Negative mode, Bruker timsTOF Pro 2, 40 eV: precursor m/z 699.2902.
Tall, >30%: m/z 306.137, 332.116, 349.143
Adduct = [2M-H]-
Formula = C18H18N6O2
Smiles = Cc1nc(-c2cccc(NC(=O)c3ccc(CNC(N)=O)cc3)c2)n[nH]1
